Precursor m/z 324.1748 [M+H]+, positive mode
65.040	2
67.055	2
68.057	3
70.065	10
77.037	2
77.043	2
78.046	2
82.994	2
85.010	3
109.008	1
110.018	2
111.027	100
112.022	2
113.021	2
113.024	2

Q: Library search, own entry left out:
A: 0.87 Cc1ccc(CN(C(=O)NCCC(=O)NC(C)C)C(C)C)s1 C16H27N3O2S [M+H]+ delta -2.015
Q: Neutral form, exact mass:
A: 323.1667
Q: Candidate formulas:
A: C16H25N3O2S (+2.4 ppm), C11H23F2N7S (-8.8 ppm), C13H21N7O3 (-9.5 ppm), C13H27Cl2N5 (+9.8 ppm); 28 CHNOPSFCl formulas within 10 ppm
Q: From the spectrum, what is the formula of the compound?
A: C16H25N3O2S
Q: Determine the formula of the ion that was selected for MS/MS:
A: C16H26N3O2S+
Q: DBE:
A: 6
Q: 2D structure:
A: Cc1ccsc1CN(C)C(=O)C1CCCN1C(=O)NC(C)C
Q: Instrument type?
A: Bruker timsTOF Pro 2
Q: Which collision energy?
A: 60 eV
Q: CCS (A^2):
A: 255.9
